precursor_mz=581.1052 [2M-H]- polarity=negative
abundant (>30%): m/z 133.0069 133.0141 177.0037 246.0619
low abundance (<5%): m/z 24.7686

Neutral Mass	291.0565
Formula	C14H13NO4S
Instrument	Bruker timsTOF Pro 2
Collision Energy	60 eV
Ccs	228.8
